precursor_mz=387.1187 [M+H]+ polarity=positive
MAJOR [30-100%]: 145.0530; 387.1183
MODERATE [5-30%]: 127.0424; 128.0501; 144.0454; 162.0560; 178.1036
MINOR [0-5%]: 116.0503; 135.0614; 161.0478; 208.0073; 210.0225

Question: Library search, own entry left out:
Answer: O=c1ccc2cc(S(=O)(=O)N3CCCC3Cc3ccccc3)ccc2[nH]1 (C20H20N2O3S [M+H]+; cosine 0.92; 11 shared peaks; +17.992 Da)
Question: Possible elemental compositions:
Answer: C16H22ClF3O5 (+1.7 ppm), C20H19FN2O3S (+3.6 ppm), C25H19FOS (-6.8 ppm); 159 CHNOPSFCl formulas within 10 ppm
Question: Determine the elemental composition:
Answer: C20H19FN2O3S
Question: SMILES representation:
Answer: O=c1ccc2cc(S(=O)(=O)N3CCCC3Cc3ccc(F)cc3)ccc2[nH]1
Question: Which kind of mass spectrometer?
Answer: Bruker timsTOF Pro 2
Question: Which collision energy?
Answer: stepped 20/40/60 eV
Question: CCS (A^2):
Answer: 183.0
